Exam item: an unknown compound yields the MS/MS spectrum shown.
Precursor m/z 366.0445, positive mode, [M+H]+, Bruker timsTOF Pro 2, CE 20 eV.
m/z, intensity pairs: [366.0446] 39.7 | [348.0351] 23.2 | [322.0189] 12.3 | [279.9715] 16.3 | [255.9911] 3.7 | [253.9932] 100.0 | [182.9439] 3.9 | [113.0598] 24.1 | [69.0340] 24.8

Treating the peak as [M+H]+ leaves a neutral of 366.0445 - 1.0073 = 365.0372 Da.
Elemental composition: C15H16BrN3O3, -0.8 ppm, RDBE 9.
Sub-formulas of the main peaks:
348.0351 C15H15BrN3O2+, loss of water (H2O)
322.0189 C13H13BrN3O2+, loss of C2H4O
279.9715 C10H7BrN3O2+, loss of C5H10O
253.9932 C9H9BrN3O+, loss of C6H8O2
113.0598 C6H9O2+, loss of C9H8BrN3O
69.0340 C4H5O+, loss of C11H12BrN3O2
Output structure CC1OCCC1C(=O)NCc1noc(-c2cccc(Br)c2)n1, formula C15H16BrN3O3.
